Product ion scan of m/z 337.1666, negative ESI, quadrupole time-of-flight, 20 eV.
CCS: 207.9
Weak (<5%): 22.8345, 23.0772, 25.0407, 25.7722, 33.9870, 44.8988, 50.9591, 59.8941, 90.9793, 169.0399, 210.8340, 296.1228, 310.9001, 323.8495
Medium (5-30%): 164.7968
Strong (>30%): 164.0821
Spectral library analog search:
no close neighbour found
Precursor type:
[M-H]-
Neutral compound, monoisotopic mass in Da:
338.1743
Formula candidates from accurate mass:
C19H22N4O2 (-1.2 ppm), C16H31FO2S2 (-3.2 ppm), C12H22N10S (-3.2 ppm); 36 CHNOPSFCl formulas within 10 ppm
Composition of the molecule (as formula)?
C19H22N4O2
Substructure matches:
amide, urea, benzene ring, pyridine
Resolved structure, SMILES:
CN(C)C(=O)c1cc(NC(=O)NCc2ccc(C3CC3)cc2)ccn1
